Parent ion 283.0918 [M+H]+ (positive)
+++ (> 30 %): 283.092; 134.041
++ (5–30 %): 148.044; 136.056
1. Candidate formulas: C7H15ClN6O4 (+0.7 ppm), C11H9F3N6 (+1.6 ppm), C13H15FN2O2S (+2.5 ppm), C10H14ClF3N4 (-4.9 ppm); 35 CHNOPSFCl formulas within 10 ppm
2. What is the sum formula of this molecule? C13H15FN2O2S
3. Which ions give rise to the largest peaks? 148.044 C5H10NO2S+, 136.056 C8H7FN+, 134.041 C8H5FN+
4. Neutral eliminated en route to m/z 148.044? C8H6FN
5. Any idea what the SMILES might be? N#Cc1cc(F)ccc1CN1CCCS(=O)(=O)CC1
6. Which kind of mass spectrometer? Bruker timsTOF Pro 2
7. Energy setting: 20 eV
8. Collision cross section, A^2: 160.3
